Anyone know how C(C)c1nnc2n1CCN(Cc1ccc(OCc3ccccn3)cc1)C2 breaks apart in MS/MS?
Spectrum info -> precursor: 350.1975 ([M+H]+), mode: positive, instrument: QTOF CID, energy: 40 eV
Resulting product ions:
> 30 %	92.0495 [C6H6N+], 125.0950, 151.0983 [C7H11N4+], 152.1061, 198.0921 [C13H12NO+], 350.1981 [C20H24N5O+]
5–30 %	124.0873 [C6H10N3+], 165.1139 [C8H13N4+], 170.0971 [C12H12N+], 258.1481 [C14H18N4O+]
≤ 5 %	183.0669
